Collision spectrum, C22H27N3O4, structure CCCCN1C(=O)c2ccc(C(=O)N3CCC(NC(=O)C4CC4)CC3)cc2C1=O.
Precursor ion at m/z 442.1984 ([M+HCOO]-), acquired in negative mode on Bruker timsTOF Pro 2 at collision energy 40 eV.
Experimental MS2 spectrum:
84.0456 = 5 C4H6NO-, 165.1040 = 34 C9H13N2O-, 202.0870 = 60 C12H12NO2-, 232.0952 = 12, 269.1307 = 24 C16H17N2O2-, 311.1399 = 57 C18H19N2O3-, 368.1966 = 100 C21H26N3O3-, 394.1788 = 12, 396.1929 = 68 C22H26N3O4-
